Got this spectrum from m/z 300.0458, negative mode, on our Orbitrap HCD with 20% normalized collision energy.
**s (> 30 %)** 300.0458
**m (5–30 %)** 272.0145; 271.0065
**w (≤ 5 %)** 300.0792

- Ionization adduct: [M-H]-
- Neutral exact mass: 301.0539
- What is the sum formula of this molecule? C13H16ClNO3S
- Label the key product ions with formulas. 272.0145 C11H11ClNO3S-, 271.0065 C11H10ClNO3S-
- Which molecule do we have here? 2-chloro-6-ethoxy-4-(4-morpholinylcarbothioyl)phenol
- Report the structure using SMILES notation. CCOc1cc(C(=S)N2CCOCC2)cc(Cl)c1O
